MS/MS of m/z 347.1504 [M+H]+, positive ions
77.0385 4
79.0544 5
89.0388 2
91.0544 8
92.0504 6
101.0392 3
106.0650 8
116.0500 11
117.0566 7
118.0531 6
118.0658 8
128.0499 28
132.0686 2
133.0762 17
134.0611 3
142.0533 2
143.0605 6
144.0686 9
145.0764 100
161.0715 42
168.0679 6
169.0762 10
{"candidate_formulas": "C11H20FN8O2P (+0.1 ppm), C20H18N4O2 (+0.4 ppm), C14H23ClF4N2O (-1.1 ppm), C17H27FO2S2 (-1.5 ppm), C10H19FN10OS (-4.9 ppm); 69 CHNOPSFCl formulas within 10 ppm", "formula": "C20H18N4O2", "fragments": "169.0762 C11H9N2+; 161.0715 C9H9N2O+; 145.0764 C9H9N2+; 144.0686 C9H8N2+; 133.0762 C8H9N2+; 128.0499 C9H6N+; 116.0500 C8H6N+; 106.0650 C7H8N+", "smiles": "Cc1[nH]c(=O)c(C#N)c(C)c1CCC(=O)Nc1cccc2cccnc12", "instrument": "Bruker timsTOF Pro 2", "collision_energy": "60 eV", "ccs": "174.3"}
